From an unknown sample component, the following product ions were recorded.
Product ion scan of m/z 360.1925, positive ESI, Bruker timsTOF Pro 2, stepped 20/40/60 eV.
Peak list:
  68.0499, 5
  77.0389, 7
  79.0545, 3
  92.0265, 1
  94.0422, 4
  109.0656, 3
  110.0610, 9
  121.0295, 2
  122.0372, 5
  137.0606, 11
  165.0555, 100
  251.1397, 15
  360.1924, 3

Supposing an [M+H]+ ion, M works out to 360.1925 - 1.0073 = 359.1852 Da.
My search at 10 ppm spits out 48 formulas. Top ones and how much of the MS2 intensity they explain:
C12H25N9O2S +0.1 ppm, 100%
C16H26FN3O5 -1.2 ppm, 100%
C19H25N3O4 +2.0 ppm, 100%
C17H30NO5P -2.6 ppm, 100%
C14H26ClN7O2 +4.4 ppm, 100%
Tied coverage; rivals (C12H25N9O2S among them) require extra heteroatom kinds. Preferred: C19H25N3O4, +2.0 ppm, RDBE 9.
Fragment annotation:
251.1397 C13H19N2O3+, loss of C6H7NO
165.0555 C9H9O3+, loss of C10H17N3O
137.0606 C8H9O2+, loss of C11H17N3O2
110.0610 C6H8NO+, loss of C13H18N2O3
79.0545 C6H7+, loss of C13H19N3O4
77.0389 C6H5+, loss of C13H21N3O4; phenyl
68.0499 C4H6N+, loss of C15H20N2O4
For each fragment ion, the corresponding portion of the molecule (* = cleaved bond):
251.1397 *N1CCN(C(=O)c2ccc(OC)c(OC)c2)CC1
165.0555 *C(=O)c1ccc(OC)c(OC)c1
137.0606 *c1ccc(OC)c(OC)c1
110.0610 *Cc1c(C)noc1C
The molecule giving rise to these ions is COc1ccc(C(=O)N2CCN(Cc3c(C)noc3C)CC2)cc1OC (C19H25N3O4).
